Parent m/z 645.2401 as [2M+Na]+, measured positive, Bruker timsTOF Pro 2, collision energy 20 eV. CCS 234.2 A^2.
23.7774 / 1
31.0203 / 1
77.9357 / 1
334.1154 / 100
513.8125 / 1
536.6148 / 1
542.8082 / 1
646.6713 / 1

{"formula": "C15H16F3N3O", "smiles": "Cc1cccc(C(C)NC(=O)c2nc[nH]c2C(F)(F)F)c1C"}
